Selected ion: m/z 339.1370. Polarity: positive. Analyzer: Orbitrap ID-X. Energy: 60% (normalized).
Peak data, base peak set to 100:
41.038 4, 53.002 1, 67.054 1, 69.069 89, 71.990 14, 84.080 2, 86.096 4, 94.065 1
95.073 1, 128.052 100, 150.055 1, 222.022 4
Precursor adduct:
[M+H]+
Empirical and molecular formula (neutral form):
C16H22N2O4S
Propose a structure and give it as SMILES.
S=C(Nc1cc(OC)c(OC)cc1C(=O)OC)N1CCCCC1
